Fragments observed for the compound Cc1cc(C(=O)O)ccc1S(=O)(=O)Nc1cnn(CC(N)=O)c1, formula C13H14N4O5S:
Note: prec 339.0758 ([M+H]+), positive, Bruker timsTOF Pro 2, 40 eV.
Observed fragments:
mz	rel. int. (%)
294.0540	26
183.0114	56
139.0611	17
135.0442	68
111.0668	100
111.0270	26
107.0486	19
96.0554	11
94.0401	94
85.0396	27
84.0551	17
83.0482	19
CCS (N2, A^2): 182.7
